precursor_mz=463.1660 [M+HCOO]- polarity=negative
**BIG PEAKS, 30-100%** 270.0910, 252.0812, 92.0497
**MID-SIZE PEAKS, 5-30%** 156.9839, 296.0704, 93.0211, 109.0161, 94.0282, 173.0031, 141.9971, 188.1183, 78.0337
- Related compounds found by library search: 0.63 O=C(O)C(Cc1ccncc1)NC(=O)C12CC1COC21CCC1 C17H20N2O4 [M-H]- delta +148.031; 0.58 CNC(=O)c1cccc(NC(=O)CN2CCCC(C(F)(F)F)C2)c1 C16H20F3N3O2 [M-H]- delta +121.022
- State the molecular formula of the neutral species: C20H26N4O4S
- Going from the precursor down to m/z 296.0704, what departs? C9H13NO2
- 2D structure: CCOc1ccncc1S(=O)(=O)N1CCCCC1CNC(=O)Nc1ccccc1
- Which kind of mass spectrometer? Bruker timsTOF Pro 2
- Collision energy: 60 eV
- Collision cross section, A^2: 208.2
